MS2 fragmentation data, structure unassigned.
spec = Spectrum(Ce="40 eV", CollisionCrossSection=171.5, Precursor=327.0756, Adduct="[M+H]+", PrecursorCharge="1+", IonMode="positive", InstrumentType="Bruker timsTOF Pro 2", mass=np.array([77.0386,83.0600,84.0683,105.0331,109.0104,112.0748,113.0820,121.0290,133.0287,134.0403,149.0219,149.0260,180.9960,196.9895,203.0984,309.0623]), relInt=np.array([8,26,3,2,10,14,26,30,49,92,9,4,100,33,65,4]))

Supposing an [M+H]+ ion, M works out to 327.0756 - 1.0073 = 326.0683 Da.
Of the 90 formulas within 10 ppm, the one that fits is C12H14N4O5S (-0.5 ppm, RDBE 8).
Given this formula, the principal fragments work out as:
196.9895 C8H5O4S+, loss of C4H10N4O
180.9960 C8H5O3S+, loss of C4H10N4O2
133.0287 C8H5O2+, loss of C4H10N4O3S
121.0290 C7H5O2+, loss of C5H10N4O3S
113.0820 C4H9N4+, loss of C8H6O5S
Proposed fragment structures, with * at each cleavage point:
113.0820 *Nc1nnn(C)c1C
Formula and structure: C12H14N4O5S; Cc1cc(C(=O)O)c(O)c(S(=O)(=O)Nc2nnn(C)c2C)c1
